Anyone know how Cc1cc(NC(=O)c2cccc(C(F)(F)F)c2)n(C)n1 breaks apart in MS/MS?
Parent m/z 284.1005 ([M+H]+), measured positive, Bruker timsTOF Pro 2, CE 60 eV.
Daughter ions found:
95.0297 9
125.0201 5 C7H3F2+
145.0267 100 C7H4F3+
173.0256 6
CCS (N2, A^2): 166.7
